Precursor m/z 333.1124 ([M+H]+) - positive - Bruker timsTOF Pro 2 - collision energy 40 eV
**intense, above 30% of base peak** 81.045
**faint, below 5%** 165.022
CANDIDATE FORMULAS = C11H25O7PS (-2.2 ppm), C16H17ClN4O2 (+3.4 ppm), C11H14F6N4O (-6.2 ppm); 81 CHNOPSFCl formulas within 10 ppm
FORMULA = C16H17ClN4O2
RDBE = 10
NAME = 4-[(1-tert-butyl-1H-pyrazol-4-yl)methyl]-3-(2-chlorophenyl)-4,5-dihydro-1,2,4-oxadiazol-5-one
SMILES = CC(C)(C)n1cc(Cn2c(-c3ccccc3Cl)noc2=O)cn1
